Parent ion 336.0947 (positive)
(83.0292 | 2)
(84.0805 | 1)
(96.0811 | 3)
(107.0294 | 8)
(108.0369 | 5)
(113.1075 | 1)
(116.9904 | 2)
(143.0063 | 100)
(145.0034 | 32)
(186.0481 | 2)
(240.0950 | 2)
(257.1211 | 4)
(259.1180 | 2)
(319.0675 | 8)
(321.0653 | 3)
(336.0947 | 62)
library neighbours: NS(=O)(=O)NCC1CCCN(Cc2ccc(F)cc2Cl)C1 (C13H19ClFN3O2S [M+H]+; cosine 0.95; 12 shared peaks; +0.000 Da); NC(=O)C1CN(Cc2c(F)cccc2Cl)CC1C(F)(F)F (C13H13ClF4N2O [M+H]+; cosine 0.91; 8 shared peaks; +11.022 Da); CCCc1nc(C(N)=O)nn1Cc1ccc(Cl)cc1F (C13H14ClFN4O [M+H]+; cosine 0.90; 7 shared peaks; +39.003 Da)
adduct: [M+H]+
formula: C13H19ClFN3O2S
precursor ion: C13H20ClFN3O2S+
fragments: 319.0675 C13H17ClFN2O2S+; 257.1211 C13H19ClFN2+; 143.0063 C7H5ClF+; 108.0369 C7H5F+; 107.0294 C7H4F+
neutral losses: H3N (ammonia) to 319.0675
smiles: NS(=O)(=O)NCC1CCCN(Cc2c(F)cccc2Cl)C1
name: N-({1-[(2-chloro-6-fluorophenyl)methyl]piperidin-3-yl}methyl)aminosulfonamide
instrument: Bruker timsTOF Pro 2
collision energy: 20/40/60 eV combined
ccs: 168.3
